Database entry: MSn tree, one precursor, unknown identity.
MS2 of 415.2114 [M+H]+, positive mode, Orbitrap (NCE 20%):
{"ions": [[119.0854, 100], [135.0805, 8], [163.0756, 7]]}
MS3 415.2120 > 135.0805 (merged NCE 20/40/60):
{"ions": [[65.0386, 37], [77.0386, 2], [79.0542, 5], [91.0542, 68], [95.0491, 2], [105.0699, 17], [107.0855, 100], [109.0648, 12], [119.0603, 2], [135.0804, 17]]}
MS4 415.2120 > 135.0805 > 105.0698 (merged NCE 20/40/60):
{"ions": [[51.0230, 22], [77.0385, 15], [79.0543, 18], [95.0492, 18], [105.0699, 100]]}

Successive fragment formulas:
C24H31O6+ -(C15H20O5)-> C9H11O+ -(CH2O)-> C8H9+
Formula: C24H30O6
Class: Steroid lactones
Smiles: O1C2CC3(C)C(CCC34CCC(=O)O4)C3C(C(=O)OC)CC4=CC(=O)CCC4(C)C123
Name: Eplerenone
